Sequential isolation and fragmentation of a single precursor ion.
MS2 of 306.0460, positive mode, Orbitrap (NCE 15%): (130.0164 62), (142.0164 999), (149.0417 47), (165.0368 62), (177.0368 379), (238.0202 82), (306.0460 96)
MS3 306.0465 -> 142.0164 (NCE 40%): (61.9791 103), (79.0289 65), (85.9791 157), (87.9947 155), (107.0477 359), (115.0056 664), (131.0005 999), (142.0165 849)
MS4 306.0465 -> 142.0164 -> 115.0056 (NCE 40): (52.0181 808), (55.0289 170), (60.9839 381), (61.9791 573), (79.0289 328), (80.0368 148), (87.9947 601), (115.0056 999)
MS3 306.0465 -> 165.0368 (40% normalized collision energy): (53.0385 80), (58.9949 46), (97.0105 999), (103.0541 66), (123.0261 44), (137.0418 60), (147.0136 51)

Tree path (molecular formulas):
C14H13ClN3OS+ -(C9H8OS)-> C5H5ClN3+ -(CHN)-> C4H4ClN2+
C14H13ClN3OS+ -(C5H4ClN3)-> C9H9OS+
1. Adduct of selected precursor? [M+H]+
2. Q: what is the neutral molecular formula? C14H12ClN3OS
3. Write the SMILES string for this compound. Clc1cnc(NCC(c2ccsc2)c2ccco2)nc1
